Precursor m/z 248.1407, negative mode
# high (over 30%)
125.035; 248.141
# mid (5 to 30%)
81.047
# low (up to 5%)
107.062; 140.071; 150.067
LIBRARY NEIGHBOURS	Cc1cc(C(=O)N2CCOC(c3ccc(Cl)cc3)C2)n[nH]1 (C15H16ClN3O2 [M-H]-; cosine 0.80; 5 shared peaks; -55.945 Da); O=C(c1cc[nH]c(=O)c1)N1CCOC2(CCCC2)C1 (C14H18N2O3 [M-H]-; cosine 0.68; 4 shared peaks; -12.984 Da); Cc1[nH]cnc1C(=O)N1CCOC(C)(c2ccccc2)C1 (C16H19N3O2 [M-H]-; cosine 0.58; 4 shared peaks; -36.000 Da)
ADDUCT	[M-H]-
CANDIDATE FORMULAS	C13H19N3O2 (+1.0 ppm), C8H20ClN7 (+4.4 ppm), C12H24ClNO2 (-6.3 ppm); 5 CHNOPSFCl formulas within 10 ppm
FORMULA	C13H19N3O2
PRECURSOR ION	C13H18N3O2-
FRAGMENTS	81.047 C4H5N2-
SMILES	Cc1cc(C(=O)N2CCOC3CCCCC32)[nH]n1
NAME	4-(3-methyl-1H-pyrazole-5-carbonyl)-octahydro-2H-1,4-benzoxazine
INSTRUMENT	Bruker timsTOF Pro 2
COLLISION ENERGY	20 eV
CCS	162.3
